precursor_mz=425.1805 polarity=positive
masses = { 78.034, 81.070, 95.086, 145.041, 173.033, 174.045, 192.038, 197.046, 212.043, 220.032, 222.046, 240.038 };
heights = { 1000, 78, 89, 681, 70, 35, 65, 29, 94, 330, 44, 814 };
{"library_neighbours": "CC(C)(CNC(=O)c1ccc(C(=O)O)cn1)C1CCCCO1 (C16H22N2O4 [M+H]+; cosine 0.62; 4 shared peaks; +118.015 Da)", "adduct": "[M+H]+", "neutral_mass": "424.1722", "candidate_formulas": "C22H32O4S2 (-2.3 ppm), C20H23F3N4O3 (+2.4 ppm), C11H30Cl2N8O5 (+3.8 ppm), C13H28F4N6OS2 (+7.1 ppm); 170 CHNOPSFCl formulas within 10 ppm", "formula": "C20H23F3N4O3", "groups": "ester, amide, pyridine, piperidine, pyrazole, trifluoromethyl", "smiles": "CCOC(=O)CCC1CCCN(C(=O)c2cnn(-c3ccccn3)c2C(F)(F)F)C1", "instrument": "Bruker timsTOF Pro 2", "collision_energy": "60 eV", "ccs": "195.7"}
